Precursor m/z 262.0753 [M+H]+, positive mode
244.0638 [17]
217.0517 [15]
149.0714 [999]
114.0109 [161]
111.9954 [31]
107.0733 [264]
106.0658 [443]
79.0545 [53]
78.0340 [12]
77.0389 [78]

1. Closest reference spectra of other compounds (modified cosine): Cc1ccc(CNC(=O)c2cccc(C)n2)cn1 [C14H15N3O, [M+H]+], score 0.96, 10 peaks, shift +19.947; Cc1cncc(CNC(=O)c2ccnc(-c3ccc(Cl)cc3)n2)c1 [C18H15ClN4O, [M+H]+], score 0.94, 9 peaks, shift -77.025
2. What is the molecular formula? C13H12ClN3O
3. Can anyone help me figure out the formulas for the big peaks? 149.0714 C8H9N2O+; 107.0733 C7H9N+; 106.0658 C7H8N+
4. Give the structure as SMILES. O=C(NCc1ccc(C)nc1)c1cc(Cl)ccn1
5. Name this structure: 4-chloro-N-[(6-methylpyridin-3-yl)methyl]pyridine-2-carboxamide
6. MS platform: Bruker timsTOF Pro 2
7. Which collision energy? 40 eV
